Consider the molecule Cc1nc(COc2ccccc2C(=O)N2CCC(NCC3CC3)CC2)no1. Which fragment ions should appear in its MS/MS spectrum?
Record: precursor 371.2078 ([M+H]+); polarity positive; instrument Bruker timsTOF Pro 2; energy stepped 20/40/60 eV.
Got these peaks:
93.034 : 35 [C6H5O+] / 97.040 : 34 [C4H5N2O+]
120.021 : 22 / 121.029 : 661 [C7H5O2+]
175.051 : 138 [C9H7N2O2+] / 217.062 : 779 [C11H9N2O3+]
288.134 : 266 [C15H18N3O3+] / 317.162 : 76 [C16H21N4O3+]
371.208 : 999 [C20H27N4O3+]
CCS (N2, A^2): 183.8
